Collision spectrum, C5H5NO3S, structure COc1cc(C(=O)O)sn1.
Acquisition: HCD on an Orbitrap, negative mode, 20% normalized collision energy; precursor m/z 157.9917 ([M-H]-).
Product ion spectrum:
56.9803/24
65.9984/4
81.9757/100 C3NS-
98.9785/8 C3HNOS-
114.0021/43 C4H4NOS-
